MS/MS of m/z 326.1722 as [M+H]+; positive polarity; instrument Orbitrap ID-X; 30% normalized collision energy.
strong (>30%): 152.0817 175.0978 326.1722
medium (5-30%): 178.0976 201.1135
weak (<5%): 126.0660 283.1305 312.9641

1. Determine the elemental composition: C16H19N7O
2. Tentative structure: n1ccn2nc(C)cc2c1N1CCN(c2nccc(OC)n2)CC1
